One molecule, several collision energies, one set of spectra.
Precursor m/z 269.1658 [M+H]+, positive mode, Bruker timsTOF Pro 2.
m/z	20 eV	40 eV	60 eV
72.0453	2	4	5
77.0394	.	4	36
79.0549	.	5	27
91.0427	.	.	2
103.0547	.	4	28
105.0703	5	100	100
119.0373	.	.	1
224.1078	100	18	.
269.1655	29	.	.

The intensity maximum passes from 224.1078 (C15H14NO+) at low energy to 105.0703 (C8H9+) at high energy.
{"formula": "C17H20N2O", "smiles": "Cc1cccc(CNc2ccc(C(=O)N(C)C)cc2)c1"}
